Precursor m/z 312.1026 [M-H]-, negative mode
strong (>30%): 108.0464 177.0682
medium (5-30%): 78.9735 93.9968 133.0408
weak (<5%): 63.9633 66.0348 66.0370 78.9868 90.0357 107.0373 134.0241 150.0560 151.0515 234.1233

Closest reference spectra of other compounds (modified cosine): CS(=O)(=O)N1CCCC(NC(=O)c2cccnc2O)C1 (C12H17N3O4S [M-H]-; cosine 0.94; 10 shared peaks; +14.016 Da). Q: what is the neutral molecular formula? C13H19N3O4S. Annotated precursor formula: C13H18N3O4S-. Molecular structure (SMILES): Cc1ccc(C(=O)NC2CCCN(S(C)(=O)=O)C2)c(=O)[nH]1. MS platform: Bruker timsTOF Pro 2. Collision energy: 60 eV. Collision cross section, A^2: 170.8.
